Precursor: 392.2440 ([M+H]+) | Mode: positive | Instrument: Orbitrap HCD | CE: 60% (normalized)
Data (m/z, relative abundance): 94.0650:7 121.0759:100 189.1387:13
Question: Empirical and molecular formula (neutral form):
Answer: C23H29N5O
Question: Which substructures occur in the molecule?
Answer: nitrile; urea; benzene ring; pyrazole
Question: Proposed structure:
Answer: O=C(Nc1ccc(C(C)(C)C#N)cc1)NC1CCCc2cn(C3CCCC3)nc21
